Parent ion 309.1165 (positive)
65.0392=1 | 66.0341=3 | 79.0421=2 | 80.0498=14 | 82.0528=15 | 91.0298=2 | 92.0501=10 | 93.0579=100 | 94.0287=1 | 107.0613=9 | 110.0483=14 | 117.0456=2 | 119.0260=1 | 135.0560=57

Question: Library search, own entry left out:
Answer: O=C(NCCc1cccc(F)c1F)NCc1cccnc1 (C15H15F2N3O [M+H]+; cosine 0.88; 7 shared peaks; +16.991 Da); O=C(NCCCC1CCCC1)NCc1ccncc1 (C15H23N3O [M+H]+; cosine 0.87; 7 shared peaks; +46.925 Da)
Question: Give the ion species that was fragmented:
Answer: [M+H]+
Question: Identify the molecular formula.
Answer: C14H14F2N4O2
Question: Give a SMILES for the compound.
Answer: N(C(=O)NCc1ccncc1)c1cccc(OCC(F)F)n1
Question: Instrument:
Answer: Bruker timsTOF Pro 2
Question: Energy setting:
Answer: 60 eV
Question: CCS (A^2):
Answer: 171.3
